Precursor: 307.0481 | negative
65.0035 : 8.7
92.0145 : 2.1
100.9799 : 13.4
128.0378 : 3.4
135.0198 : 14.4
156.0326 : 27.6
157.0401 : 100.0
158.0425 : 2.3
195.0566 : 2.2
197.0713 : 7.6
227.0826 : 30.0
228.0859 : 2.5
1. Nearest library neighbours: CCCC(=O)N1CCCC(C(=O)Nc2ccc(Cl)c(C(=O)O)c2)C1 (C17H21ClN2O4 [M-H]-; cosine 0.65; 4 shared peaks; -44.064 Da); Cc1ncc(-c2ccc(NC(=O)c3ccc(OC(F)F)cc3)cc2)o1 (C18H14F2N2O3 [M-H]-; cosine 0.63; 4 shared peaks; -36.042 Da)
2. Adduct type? [M-H]-
3. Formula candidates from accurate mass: C14H13ClN2O4 (-3.3 ppm), C8H16F3N2O3PS (-5.7 ppm), C9H9N8O3P (+6.0 ppm), C10H16F4O2S2 (+8.4 ppm), C8H13FN6O2S2 (+9.2 ppm); 73 CHNOPSFCl formulas within 10 ppm
4. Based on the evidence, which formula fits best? C14H13ClN2O4
5. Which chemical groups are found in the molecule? amide, pyridine, furan, aryl chloride
6. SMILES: O=C(Nc1ccnc(OC2CCOC2)c1)c1ccoc1Cl
7. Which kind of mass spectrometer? Bruker timsTOF Pro 2
8. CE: 40 eV
9. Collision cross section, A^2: 174.1
